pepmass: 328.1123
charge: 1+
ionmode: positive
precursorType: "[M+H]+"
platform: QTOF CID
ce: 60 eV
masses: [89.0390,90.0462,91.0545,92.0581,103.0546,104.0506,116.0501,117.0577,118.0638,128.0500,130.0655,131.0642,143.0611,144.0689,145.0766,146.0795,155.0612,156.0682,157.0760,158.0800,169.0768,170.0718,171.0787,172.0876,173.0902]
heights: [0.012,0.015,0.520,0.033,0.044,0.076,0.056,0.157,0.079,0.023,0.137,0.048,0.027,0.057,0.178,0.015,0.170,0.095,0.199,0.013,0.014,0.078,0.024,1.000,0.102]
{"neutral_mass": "327.1041", "precursor_ion": "C17H18N3O2S+", "fragments": "172.0876 C10H10N3+, 170.0718 C10H8N3+, 157.0760 C10H9N2+, 156.0682 C10H8N2+, 155.0612 C10H7N2+, 145.0766 C9H9N2+, 104.0506 C7H6N+, 91.0545 C7H7+", "diagnostic_ions": "91.0545 = benzyl/tropylium", "formula": "C17H17N3O2S", "rdbe": "11", "groups": "sulfonamide, benzene ring, imidazole", "smiles": "O=S(=O)(Cc1ccccc1)NCc1ccccc1-n1ccnc1"}
